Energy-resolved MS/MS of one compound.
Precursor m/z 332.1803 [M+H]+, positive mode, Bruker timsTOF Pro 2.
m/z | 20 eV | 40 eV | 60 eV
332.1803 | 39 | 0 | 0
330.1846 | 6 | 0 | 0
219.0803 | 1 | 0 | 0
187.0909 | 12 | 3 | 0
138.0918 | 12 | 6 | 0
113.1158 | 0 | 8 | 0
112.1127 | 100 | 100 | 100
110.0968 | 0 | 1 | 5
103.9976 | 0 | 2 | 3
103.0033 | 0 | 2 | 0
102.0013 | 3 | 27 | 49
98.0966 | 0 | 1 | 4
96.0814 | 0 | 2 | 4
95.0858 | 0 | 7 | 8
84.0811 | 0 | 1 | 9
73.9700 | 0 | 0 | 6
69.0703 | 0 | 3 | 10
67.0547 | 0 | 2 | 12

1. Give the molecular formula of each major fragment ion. 112.1127 C7H14N+; 69.0703 C5H9+; 67.0547 C5H7+
2. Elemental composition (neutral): C18H25N3OS
3. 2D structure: CC1CCN(CCSc2nnc(CC(C)c3ccccc3)o2)C1
